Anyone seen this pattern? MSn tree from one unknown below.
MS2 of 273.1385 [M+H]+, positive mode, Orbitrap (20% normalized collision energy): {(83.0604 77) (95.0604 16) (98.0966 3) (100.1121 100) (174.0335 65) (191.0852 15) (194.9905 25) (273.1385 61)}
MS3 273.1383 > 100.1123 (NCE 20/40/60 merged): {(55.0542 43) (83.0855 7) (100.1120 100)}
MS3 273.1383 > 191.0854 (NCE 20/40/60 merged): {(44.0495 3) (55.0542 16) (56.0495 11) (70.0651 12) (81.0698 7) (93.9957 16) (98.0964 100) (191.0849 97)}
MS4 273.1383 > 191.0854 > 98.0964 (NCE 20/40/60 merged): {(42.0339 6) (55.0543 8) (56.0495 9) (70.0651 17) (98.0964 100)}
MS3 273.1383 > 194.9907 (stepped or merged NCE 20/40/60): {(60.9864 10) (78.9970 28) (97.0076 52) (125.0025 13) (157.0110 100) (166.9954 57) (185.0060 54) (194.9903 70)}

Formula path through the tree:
C11H21N4O2S+ -(C5H7N3O2S)-> C6H14N+
C11H21N4O2S+ -(C4H6N2)-> C7H15N2O2S+ -(CH3NO2S)-> C6H12N+
Elemental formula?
C11H20N4O2S
Connectivity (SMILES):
Cc1[nH]ncc1CNS(=O)(=O)N1CCCCC1C
